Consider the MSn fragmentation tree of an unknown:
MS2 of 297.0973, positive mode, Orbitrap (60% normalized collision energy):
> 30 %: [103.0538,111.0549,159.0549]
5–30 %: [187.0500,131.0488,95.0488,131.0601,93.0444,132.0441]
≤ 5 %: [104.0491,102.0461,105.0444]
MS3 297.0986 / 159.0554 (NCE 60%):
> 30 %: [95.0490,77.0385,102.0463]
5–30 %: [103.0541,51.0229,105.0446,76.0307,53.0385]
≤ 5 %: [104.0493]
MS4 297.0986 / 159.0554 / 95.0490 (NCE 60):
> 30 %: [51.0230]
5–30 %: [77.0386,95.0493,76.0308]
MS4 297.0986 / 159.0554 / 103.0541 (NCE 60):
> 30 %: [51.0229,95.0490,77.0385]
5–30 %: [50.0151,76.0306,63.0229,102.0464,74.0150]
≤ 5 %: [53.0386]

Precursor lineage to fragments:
C15H13N4O3+, minus C6H6N2O2 gives C9H7N2O+, minus CN2O gives C8H7+
Adduct	[M+H]+
Formula	C15H12N4O3
Smiles	O=c1[nH]cccc1NC(=O)Cc1n[nH]c(=O)c2ccccc12
